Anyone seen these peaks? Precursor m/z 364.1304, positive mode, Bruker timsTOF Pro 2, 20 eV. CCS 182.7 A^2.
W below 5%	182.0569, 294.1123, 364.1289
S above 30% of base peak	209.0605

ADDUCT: [M+H]+
NEUTRAL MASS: 363.1219
CANDIDATE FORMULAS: C20H17N3O4 (+3.4 ppm), C18H14FN7O (-3.5 ppm), C12H27ClFN3O2S2 (+3.9 ppm), C12H27ClNO7P (+4.8 ppm), C9H18F4N7O2P (+9.8 ppm); 98 CHNOPSFCl formulas within 10 ppm
FORMULA: C20H17N3O4
FRAGMENTS: 294.1123 C18H16NO3+, 209.0605 C14H9O2+, 182.0569 C7H8N3O3+
NAME: 4-{3-methylnaphtho[1,2-b]furan-2-carbonyl}-3-(1,2,4-oxadiazol-3-yl)morpholine
SMILES: Cc1c(C(=O)N2CCOCC2c2ncon2)oc2c1ccc1ccccc12
